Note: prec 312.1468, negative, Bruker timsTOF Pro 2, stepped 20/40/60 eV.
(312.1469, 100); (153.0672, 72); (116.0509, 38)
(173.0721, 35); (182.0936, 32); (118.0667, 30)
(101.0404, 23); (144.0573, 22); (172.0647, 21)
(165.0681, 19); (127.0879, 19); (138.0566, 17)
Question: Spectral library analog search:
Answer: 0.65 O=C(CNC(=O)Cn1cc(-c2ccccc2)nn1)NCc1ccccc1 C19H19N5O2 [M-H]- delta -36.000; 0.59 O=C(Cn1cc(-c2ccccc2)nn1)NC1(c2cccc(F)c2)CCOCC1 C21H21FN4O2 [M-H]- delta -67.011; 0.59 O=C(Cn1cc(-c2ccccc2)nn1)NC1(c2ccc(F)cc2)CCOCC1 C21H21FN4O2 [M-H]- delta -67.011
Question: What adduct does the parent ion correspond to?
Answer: [M-H]-
Question: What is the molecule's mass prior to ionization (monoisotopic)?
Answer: 313.1539
Question: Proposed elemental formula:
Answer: C16H19N5O2
Question: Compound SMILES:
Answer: n1nc(-c2ccccc2)cn1CC(=O)NC1(C(N)=O)CCCC1
